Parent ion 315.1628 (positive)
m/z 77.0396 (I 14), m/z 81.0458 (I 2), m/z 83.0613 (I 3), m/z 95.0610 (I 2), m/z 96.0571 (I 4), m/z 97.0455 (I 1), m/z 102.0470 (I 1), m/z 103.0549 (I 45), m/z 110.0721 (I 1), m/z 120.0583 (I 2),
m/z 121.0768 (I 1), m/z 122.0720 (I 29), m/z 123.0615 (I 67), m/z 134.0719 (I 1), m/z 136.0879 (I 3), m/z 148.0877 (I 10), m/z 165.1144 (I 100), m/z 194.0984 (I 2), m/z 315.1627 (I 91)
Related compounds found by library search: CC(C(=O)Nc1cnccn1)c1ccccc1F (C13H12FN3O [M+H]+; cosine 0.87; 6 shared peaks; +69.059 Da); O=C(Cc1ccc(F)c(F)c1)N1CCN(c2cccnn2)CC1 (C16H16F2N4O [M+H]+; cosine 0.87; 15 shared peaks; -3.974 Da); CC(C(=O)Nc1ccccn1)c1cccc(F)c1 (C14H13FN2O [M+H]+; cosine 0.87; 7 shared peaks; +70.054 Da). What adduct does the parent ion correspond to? [M+H]+. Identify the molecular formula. C17H19FN4O. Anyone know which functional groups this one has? amide; benzene ring; piperazine; aryl fluoride. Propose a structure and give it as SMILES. CC(C(=O)N1CCN(c2cccnn2)CC1)c1ccccc1F. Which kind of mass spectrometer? Bruker timsTOF Pro 2. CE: 20/40/60 eV combined. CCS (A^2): 169.3.
